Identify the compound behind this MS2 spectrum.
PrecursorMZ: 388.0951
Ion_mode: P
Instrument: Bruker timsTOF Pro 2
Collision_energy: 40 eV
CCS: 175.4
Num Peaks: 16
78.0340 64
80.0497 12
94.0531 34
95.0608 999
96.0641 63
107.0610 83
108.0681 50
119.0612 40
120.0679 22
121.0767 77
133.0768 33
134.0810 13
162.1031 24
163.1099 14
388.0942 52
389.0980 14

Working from [M+H]+: M = 388.0951 - 1.0073 = 387.0878 Da.
Accurate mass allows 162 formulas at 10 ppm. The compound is C16H16F3N3O3S (+3.6 ppm, 9 rings plus double bonds).
How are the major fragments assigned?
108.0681 C6H8N2+, loss of C10H9F3NO3S
95.0608 C5H7N2+, loss of C11H10F3NO3S
94.0531 C5H6N2+, loss of C11H11F3NO3S
78.0340 C5H4N+, loss of C11H13F3N2O3S
Output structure O=S(=O)(c1ccccc1OC(F)(F)F)N1CCN(c2ccccn2)CC1, formula C16H16F3N3O3S.
Alternative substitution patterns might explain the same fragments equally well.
